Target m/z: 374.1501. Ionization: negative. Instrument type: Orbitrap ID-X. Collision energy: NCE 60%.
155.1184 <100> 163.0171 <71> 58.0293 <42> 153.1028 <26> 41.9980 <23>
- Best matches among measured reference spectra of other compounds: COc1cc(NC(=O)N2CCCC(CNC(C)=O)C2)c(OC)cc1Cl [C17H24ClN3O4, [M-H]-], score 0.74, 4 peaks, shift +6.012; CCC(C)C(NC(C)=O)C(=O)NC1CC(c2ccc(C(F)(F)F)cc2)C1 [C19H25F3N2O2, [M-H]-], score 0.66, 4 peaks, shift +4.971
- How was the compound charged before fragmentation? [M-H]-
- So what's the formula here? C17H21F4N3O2
- Any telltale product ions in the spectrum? 41.9980 = cyanate
- Degree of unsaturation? 7
- Write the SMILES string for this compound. FC(F)(F)c1cc(F)ccc1CNC(=O)N1CCC(CNC(C)=O)CC1
